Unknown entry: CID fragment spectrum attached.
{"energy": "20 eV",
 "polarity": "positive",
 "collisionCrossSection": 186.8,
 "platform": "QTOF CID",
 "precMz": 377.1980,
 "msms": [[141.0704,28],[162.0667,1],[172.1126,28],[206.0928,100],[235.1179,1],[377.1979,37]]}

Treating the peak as [M+H]+ leaves a neutral of 377.1980 - 1.0073 = 376.1907 Da.
Formula: C22H24N4O2, +2.1 ppm, RDBE 13 (one of 70 candidates at 10 ppm).
Reading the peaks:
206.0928 C10H12N3O2+, loss of C12H13N
172.1126 C12H14N+, loss of C10H11N3O2
141.0704 C11H9+, loss of C11H16N4O2
Observed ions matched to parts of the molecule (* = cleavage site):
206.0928 *C(=O)Nc1cccnc1N1CCOCC1
172.1126 *N(C)Cc1cccc2ccccc12
141.0704 *Cc1cccc2ccccc12
Identified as c1ccc2ccccc2c1CN(C)C(=O)Nc1cccnc1N1CCOCC1 (molecular formula C22H24N4O2).
